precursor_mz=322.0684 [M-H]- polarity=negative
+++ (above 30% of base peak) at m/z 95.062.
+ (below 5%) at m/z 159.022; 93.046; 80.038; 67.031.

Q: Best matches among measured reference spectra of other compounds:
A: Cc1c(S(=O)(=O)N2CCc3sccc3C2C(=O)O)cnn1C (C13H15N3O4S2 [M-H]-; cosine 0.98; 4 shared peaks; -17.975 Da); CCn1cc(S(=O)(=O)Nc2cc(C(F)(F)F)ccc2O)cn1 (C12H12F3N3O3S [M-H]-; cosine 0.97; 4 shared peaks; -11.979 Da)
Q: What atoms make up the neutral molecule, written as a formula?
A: C11H15F2N3O4S
Q: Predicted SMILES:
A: c1nn(CC)cc1S(=O)(=O)N1CCC(C(=O)O)C(F)(F)C1
Q: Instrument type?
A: Bruker timsTOF Pro 2
Q: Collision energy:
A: 60 eV
Q: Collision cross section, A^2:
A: 163.6
